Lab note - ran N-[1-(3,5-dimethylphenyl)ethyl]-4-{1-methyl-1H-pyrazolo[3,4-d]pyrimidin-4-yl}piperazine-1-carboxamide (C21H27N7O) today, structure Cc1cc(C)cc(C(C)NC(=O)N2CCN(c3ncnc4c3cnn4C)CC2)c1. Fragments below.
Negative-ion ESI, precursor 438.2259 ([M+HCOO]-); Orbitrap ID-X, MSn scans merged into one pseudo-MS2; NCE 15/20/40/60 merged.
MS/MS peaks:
m/e                 relative abundance
44.9978             1000
148.0630            135
217.1207            190
392.2209            94
